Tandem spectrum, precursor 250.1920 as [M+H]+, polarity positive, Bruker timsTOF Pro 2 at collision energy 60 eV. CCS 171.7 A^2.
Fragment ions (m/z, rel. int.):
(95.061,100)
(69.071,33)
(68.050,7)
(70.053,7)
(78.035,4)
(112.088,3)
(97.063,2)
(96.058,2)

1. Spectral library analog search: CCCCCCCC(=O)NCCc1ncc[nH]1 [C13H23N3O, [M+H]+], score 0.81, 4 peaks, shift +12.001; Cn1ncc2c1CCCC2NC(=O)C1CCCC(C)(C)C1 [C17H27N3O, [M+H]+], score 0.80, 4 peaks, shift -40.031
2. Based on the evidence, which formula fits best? C14H23N3O
3. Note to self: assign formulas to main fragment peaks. 95.061 C5H7N2+; 78.035 C5H4N+; 69.071 C5H9+; 68.050 C4H6N+
4. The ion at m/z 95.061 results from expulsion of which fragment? C9H17NO
5. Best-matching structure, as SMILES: C1C(C)CC(C)CC1C(=O)Nc1c(C)n[nH]c1C
